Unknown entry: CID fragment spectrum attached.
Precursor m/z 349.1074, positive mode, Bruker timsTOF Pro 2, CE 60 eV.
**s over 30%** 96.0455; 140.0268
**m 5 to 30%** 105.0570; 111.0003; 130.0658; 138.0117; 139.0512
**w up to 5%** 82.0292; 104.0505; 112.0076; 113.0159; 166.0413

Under [M+H]+, neutral M equals 349.1074 - 1.0073 = 348.1001 Da.
Accurate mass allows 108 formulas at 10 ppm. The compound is C16H17ClN4O3 (+3.5 ppm, 10 rings plus double bonds).
Proposed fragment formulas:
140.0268 C7H7ClN+, loss of C9H11N3O3
138.0117 C7H5ClN+, loss of C9H13N3O3
130.0658 C9H8N+, loss of C7H10ClN3O3
112.0076 C6H5Cl+, loss of C10H13N4O3
111.0003 C6H4Cl+, loss of C10H14N4O3
105.0570 C7H7N+, loss of C9H11ClN3O3
104.0505 C7H6N+, loss of C9H12ClN3O3
96.0455 C5H6NO+, loss of C11H12ClN3O2
Match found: C16H17ClN4O3 / Cc1cc(CNC(=O)NC2CCN(c3cccc(Cl)c3)C2=O)no1
